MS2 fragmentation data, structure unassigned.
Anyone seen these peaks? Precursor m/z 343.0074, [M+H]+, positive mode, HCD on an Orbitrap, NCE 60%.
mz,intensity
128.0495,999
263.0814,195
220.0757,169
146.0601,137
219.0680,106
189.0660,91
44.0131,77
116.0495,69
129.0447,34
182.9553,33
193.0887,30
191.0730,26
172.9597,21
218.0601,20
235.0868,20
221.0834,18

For [M+H]+ the neutral molecule weighs 343.0074 - 1.0073 = 342.0001.
Elemental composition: C16H11BrN2O2, -0.8 ppm, RDBE 12.
Working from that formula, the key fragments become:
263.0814 C16H11N2O2+, loss of hydrogen bromide (BrH)
220.0757 C15H10NO+, loss of CH2BrNO
219.0680 C15H9NO+, loss of CH3BrNO
189.0660 C10H9N2O2+, loss of C6H3Br
146.0601 C9H8NO+, loss of C7H4BrNO
128.0495 C9H6N+, loss of C7H6BrNO2
116.0495 C8H6N+, loss of C8H6BrNO2
44.0131 CH2NO+, loss of C15H10BrNO
Give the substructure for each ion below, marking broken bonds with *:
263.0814 *c1ccc(Oc2cc(C(N)=O)c3ccccc3n2)cc1
220.0757 *c1ccc(Oc2cc(*)c3ccccc3n2)cc1
219.0680 *c1ccc(Oc2cc(*)c3ccccc3n2)cc1
189.0660 *Oc1cc(C(N)=O)c2ccccc2n1
Assigned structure NC(=O)c1cc(Oc2ccc(Br)cc2)nc2ccccc12; molecular formula C16H11BrN2O2.
